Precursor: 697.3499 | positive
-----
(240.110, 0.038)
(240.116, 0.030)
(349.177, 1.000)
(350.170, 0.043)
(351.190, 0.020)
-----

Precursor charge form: [2M+H]+. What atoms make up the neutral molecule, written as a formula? C19H20N6O. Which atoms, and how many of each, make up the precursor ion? C38H41N12O2+. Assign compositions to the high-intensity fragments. 349.177 C19H21N6O+. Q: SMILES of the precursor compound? n1cc(C(=O)N2CCC(N(C)c3cccnn3)CC2)nc2ccccc12. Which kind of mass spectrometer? Bruker timsTOF Pro 2. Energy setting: 40 eV. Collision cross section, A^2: 248.6.
